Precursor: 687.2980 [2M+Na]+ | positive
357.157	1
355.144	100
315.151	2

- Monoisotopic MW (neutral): 332.1536
- Anyone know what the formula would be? C18H21FN2O3
- Top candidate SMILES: CCOc1ccc(NC(=O)c2ccc(N(C)C)cc2F)cc1CO
- Which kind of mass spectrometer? Bruker timsTOF Pro 2
- Collision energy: 40 eV
- CCS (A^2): 264.7
